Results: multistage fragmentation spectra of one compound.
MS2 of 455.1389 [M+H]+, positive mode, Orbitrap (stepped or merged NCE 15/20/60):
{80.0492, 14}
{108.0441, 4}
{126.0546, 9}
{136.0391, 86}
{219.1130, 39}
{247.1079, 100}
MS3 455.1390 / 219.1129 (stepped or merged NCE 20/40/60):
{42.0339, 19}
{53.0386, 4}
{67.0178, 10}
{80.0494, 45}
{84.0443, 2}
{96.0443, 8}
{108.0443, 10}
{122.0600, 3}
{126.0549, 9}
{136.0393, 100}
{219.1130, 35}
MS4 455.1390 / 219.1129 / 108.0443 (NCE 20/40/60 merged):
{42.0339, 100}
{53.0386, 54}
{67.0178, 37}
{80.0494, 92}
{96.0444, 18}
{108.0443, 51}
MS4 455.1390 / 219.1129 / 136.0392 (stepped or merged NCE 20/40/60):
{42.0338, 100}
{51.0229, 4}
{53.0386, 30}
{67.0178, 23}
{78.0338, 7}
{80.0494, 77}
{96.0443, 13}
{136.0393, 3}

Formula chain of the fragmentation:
C22H23N4O5S+, minus C10H8N2O3S gives C12H15N2O2+, minus C6H9NO gives C6H6NO+
C22H23N4O5S+, minus C10H8N2O3S gives C12H15N2O2+, minus C5H9N gives C7H6NO2+
Q: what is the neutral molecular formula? C22H22N4O5S
Report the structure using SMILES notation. Cn1ccc(C(=O)N2CCCCC2C(=O)Nc2nc3cc4c(cc3s2)OCCO4)cc1=O
